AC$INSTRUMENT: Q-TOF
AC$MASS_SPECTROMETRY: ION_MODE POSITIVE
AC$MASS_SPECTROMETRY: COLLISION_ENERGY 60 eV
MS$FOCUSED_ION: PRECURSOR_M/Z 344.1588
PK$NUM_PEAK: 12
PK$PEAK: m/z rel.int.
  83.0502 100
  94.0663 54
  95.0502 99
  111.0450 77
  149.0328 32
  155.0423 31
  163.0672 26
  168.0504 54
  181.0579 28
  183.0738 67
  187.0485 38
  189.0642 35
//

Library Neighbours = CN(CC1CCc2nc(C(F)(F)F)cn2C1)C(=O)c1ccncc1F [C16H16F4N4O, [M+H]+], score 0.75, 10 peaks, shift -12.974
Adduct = [M+H]+
Candidate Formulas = C13H21F4N3O3 (-1.1 ppm), C16H20F3N3O2 (+2.2 ppm), C22H18FN3 (+8.9 ppm), C15H28ClF2NOS (-9.6 ppm); 52 CHNOPSFCl formulas within 10 ppm
Formula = C16H20F3N3O2
Smiles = C(F)(F)(F)c1cn2c(n1)CCC(CN(C)Cc1ccc(CO)o1)C2
